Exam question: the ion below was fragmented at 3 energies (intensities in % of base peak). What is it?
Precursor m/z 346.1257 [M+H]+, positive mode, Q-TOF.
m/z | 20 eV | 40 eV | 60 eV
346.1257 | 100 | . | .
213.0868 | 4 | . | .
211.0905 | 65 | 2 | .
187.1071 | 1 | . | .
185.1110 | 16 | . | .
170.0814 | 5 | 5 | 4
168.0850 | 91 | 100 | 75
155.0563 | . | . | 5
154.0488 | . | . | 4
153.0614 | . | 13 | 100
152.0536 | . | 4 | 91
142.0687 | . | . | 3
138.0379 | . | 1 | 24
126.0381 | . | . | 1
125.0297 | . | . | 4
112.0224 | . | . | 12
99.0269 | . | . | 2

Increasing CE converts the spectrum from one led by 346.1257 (C14H24N3O3S2+) to one led by 153.0614 (C8H11NS+).
Q: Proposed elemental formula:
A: C14H23N3O3S2
Q: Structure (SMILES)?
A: CC(NC(=O)NC1CCS(=O)(=O)C1)c1nc(C(C)(C)C)cs1
